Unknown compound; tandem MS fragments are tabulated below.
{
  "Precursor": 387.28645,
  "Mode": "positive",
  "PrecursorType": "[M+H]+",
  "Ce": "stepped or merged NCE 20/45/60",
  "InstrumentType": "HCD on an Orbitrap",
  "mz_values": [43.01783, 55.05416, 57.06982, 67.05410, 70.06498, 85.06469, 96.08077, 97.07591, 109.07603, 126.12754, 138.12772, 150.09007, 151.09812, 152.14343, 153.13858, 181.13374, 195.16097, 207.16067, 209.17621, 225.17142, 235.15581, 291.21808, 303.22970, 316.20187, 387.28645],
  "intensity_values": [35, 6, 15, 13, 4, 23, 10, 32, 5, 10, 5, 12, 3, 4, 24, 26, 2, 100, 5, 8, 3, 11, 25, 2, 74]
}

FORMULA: C21H34N6O
SMILES: Cc1cc(C)n(Cc2nnc(N3CCC(C(C)(C)C)C3)n2CC2CCCO2)n1
